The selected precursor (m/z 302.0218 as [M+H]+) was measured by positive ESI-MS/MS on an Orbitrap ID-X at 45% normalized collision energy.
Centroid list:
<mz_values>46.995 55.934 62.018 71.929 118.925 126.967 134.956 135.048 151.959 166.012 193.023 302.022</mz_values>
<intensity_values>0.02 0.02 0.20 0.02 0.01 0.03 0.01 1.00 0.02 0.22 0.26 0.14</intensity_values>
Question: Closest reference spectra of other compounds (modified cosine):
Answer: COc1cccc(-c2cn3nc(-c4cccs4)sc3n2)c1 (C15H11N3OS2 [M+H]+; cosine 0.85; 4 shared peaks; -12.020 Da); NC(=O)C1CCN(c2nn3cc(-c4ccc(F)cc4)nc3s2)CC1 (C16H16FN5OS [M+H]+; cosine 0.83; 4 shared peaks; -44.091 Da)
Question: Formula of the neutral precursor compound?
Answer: C14H8FN3S2
Question: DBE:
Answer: 12
Question: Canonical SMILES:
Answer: Fc1ccc(-c2cn3nc(-c4cccs4)sc3n2)cc1
